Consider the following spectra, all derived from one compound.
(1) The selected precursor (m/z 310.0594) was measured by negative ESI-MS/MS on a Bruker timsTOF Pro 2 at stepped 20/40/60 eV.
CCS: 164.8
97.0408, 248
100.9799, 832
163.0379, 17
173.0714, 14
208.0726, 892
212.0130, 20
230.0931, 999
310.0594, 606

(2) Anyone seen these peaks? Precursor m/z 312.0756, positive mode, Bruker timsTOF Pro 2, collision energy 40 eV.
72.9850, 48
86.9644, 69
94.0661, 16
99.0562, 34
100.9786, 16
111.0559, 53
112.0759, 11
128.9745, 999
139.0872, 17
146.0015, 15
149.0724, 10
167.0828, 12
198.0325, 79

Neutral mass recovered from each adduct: 311.0667 from 310.0594 as [M-H]-; 311.0683 from 312.0756 as [M+H]+.
1. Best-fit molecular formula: C13H14ClN3O4
2. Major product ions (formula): from the [M+H]+ precursor, 198.0325 C9H9ClNO2+, 128.9745 C5H2ClO2+, 111.0559 C5H7N2O+, 99.0562 C4H7N2O+, 72.9850 C3H2Cl+
3. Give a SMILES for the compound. Cn1cc(OC2COCC2NC(=O)c2ccoc2Cl)cn1
4. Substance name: 2-chloro-N-[(3S,4S)-4-[(1-methyl-1H-pyrazol-4-yl)oxy]oxolan-3-yl]furan-3-carboxamide
